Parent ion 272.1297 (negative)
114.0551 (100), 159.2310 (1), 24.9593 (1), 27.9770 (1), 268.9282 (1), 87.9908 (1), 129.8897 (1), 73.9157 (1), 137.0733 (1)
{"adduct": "[M-H]-", "candidate_formulas": "C16H19NO3 (+1.8 ppm), C11H20ClN5O (+4.9 ppm), C11H19F4NO2 (+6.5 ppm), C10H21F2NO5 (-6.6 ppm), C9H16FN7O2 (+7.4 ppm); 13 CHNOPSFCl formulas within 10 ppm", "formula": "C16H19NO3", "fragments": "114.0551 C5H8NO2-", "smiles": "O=C(O)C1CCN(C(=O)C2CCCc3ccccc32)C1", "instrument": "Bruker timsTOF Pro 2", "collision_energy": "40 eV", "ccs": "181.1"}
